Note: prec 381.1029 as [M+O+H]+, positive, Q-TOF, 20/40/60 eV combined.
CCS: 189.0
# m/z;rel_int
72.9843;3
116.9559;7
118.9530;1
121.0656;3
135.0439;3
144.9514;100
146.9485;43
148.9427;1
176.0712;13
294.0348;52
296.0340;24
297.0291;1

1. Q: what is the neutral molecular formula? C18H21ClN2O2S
2. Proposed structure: COc1ccccc1C(CNC(=O)c1ccc(Cl)s1)N1CCCC1
